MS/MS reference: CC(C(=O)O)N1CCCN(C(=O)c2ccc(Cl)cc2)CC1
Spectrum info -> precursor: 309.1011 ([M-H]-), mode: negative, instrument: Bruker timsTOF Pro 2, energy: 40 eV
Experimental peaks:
111.001:1.00 [C6H4Cl-],
154.006:0.08 [C7H5ClNO-],
229.135:0.13 [C14H17N2O-],
265.112:0.19 [C14H18ClN2O-]
